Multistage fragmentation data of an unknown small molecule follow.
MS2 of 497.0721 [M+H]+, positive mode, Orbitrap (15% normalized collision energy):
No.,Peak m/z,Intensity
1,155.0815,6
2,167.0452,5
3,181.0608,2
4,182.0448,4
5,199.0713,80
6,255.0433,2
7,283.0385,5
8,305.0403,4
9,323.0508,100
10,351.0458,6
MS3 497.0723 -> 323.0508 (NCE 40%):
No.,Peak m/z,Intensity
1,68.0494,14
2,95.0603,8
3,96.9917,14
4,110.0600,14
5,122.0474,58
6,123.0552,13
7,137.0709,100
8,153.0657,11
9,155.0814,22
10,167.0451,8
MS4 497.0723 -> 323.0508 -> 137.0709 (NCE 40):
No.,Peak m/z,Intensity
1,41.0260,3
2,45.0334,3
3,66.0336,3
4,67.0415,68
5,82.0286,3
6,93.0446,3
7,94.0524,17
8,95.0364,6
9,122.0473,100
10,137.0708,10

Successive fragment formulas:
C15H19F2N6O7S2+ -(C4H6N4O2S)-> C11H13F2N2O5S+
What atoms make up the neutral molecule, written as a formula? C15H18F2N6O7S2
So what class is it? Carboxylic acids and derivatives / Amino acids, peptides, and analogues
What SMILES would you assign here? COC1(NC(=O)CSC(F)F)C(=O)N2C(C(=O)O)=C(CSc3nnnn3CCO)COC21
Name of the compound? Flomoxef
